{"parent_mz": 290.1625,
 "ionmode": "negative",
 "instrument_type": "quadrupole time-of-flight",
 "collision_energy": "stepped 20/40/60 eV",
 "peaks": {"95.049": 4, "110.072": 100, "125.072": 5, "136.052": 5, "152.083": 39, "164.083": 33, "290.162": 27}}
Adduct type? [M-H]-. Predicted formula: C14H21N5O2. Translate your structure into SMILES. CCCc1noc(CCCC(=O)Nc2cc(CC)n[nH]2)n1. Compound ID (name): N-(3-ethyl-1H-pyrazol-5-yl)-4-(3-propyl-1,2,4-oxadiazol-5-yl)butanamide.
